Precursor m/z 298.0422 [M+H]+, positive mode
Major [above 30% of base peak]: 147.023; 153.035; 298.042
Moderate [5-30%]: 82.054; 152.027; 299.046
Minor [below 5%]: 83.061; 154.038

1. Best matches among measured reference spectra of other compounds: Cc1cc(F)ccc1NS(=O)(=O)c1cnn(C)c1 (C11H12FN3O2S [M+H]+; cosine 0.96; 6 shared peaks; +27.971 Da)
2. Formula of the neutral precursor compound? C12H12ClN3O2S
3. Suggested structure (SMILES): Cn1cc(S(=O)(=O)N2CCc3c(Cl)cccc32)cn1
4. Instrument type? Bruker timsTOF Pro 2
5. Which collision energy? 20 eV
6. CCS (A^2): 166.9
